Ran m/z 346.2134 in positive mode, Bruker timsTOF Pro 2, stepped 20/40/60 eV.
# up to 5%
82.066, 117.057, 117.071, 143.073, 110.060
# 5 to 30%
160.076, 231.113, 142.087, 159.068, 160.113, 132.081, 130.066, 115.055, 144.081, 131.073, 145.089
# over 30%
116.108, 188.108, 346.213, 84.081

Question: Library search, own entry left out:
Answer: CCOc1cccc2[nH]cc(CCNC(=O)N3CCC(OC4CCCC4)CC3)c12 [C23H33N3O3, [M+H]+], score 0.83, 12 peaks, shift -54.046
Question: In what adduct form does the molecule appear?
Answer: [M+H]+
Question: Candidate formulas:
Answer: C19H27N3O3 (+2.6 ppm), C15H31F3NO2P (+4.8 ppm), C13H28N7O2P (+5.5 ppm); 27 CHNOPSFCl formulas within 10 ppm
Question: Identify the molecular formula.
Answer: C19H27N3O3
Question: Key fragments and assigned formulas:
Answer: 231.113 C13H15N2O2+; 188.108 C12H14NO+; 160.113 C11H14N+; 160.076 C10H10NO+; 159.068 C10H9NO+; 142.087 C7H12NO2+; 116.108 C6H14NO+; 84.081 C5H10N+
Question: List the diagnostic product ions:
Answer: 130.066 = indolylmethyl (quinolinium), 84.081 = tetrahydropyridinium (piperidine type)
Question: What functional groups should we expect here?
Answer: methoxy; urea; benzene ring; indole; piperidine
Question: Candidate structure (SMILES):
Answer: CCOc1cccc2[nH]cc(CCNC(=O)N3CCCC(OC)C3)c12
Question: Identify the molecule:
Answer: N-[2-(4-ethoxy-1H-indol-3-yl)ethyl]-3-methoxypiperidine-1-carboxamide
